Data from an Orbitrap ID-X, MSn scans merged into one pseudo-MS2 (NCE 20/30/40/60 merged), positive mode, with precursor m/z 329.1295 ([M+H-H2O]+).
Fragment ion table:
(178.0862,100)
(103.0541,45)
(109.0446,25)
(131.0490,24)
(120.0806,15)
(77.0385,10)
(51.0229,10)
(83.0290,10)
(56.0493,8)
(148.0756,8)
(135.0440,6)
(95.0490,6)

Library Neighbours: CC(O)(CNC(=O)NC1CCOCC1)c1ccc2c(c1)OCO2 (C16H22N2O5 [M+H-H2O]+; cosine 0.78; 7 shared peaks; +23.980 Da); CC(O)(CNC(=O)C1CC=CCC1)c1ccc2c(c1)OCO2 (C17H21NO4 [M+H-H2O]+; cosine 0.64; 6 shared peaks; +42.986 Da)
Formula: C18H19FN2O4
Fragments: 178.0862 C10H12NO2+, 148.0756 C9H10NO+, 131.0490 C9H7O+, 120.0806 C8H10N+, 109.0446 C7H6F+, 103.0541 C8H7+, 77.0385 C6H5+, 56.0493 C3H6N+
Diagnostic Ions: 109.0446 = fluorobenzyl, 77.0385 = phenyl
Groups: alcohol, urea, benzene ring, aryl fluoride
Smiles: c1c(C(C)(O)CNC(=O)NCc2ccc(F)cc2)ccc2c1OCO2
